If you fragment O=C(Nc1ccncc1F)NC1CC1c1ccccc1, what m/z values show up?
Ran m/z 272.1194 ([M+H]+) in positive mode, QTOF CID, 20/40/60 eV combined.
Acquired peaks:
113.052 100
139.031 5
96.025 5
272.120 4
